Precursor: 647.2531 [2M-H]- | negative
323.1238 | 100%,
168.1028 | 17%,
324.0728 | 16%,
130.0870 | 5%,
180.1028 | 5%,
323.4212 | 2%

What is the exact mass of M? 324.1297
Formula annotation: C13H19F3N2O4
Compound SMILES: CC(C)CC(NC(=O)C1CC(=O)N(CC(F)(F)F)C1)C(=O)O
Which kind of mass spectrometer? Bruker timsTOF Pro 2
Collision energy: stepped 20/40/60 eV
CCS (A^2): 247.6
